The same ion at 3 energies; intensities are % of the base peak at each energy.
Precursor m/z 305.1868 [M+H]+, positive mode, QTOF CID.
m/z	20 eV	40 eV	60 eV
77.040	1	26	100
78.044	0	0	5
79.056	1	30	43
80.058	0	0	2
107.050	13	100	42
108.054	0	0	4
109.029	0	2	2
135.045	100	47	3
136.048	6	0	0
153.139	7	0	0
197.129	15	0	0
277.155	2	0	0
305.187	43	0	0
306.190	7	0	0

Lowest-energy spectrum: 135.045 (C8H7O2+) on top. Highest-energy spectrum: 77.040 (C6H5+) on top.
Question: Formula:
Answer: C17H24N2O3
Question: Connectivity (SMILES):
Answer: CN(C)C(=O)CC1CCN(C(=O)c2ccoc2C2CC2)CC1
